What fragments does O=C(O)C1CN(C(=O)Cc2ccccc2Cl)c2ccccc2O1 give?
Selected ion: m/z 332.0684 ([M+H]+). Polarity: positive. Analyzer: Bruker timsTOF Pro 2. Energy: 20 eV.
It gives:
<MZ>125.016 134.061 180.066 286.063 332.068</MZ>
<ab>73 20 100 6 10</ab>
CCS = 167.4
